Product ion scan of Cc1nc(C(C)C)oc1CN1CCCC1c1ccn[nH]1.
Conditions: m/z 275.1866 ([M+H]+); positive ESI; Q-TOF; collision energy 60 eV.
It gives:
abundant (above 30% of base peak): 81.046 [C4H5N2+], 94.066 [C6H8N+], 96.045 [C5H6NO+], 108.081 [C7H10N+], 121.077 [C7H9N2+], 138.092 [C8H12NO+]
less abundant (5-30%): 68.051 [C4H6N+], 70.066 [C4H8N+], 77.040, 80.050 [C5H6N+], 81.058 [C5H7N+], 82.066 [C5H8N+], 92.050 [C6H6N+], 93.070, 96.081 [C6H10N+], 110.061 [C6H8NO+], 110.097 [C7H12N+], 119.060 [C7H7N2+], 122.061 [C7H8NO+], 123.068
